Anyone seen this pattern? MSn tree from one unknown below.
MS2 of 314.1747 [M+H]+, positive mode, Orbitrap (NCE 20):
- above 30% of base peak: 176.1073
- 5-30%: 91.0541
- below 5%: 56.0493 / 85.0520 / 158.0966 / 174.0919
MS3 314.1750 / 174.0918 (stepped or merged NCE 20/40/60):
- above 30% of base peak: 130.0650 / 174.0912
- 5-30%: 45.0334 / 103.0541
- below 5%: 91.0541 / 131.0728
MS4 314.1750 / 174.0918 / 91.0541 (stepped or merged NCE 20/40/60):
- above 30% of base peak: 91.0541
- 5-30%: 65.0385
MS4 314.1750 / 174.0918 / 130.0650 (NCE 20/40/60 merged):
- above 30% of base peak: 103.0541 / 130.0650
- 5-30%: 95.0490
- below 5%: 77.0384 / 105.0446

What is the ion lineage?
C19H24NO3+, minus C8H12O2 gives C11H12NO+, minus C4H5NO gives C7H7+
C19H24NO3+, minus C8H12O2 gives C11H12NO+, minus C2H4O gives C9H8N+
FORMULA	C19H23NO3
SMILES	CCOc1ccccc1OC(c1ccccc1)C1CNCCO1
NAME	Reboxetine
